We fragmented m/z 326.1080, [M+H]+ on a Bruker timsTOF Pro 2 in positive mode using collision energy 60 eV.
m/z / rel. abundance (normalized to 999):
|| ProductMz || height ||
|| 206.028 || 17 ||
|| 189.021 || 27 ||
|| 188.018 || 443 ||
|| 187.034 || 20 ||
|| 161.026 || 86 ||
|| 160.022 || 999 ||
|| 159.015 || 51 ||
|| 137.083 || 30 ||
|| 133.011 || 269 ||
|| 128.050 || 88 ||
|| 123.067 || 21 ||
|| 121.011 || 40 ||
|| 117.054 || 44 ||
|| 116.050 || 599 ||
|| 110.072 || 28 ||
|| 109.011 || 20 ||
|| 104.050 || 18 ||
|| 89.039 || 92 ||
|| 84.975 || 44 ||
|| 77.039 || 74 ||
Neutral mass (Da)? 325.0997
Elemental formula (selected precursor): C16H16N5OS+
Q: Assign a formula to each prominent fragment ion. 188.018 C10H6NOS+; 160.022 C9H6NS+; 77.039 C6H5+
Which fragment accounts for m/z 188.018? C10H6NOS+
Precursor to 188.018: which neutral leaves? C6H10N4
Which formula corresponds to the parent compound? C16H15N5OS
In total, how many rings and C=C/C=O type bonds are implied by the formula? 12
Predicted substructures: amide; benzene ring; thiazole
Assigned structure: s1cc(C(=O)N2CCn3c(C)nnc3C2)nc1-c1ccccc1
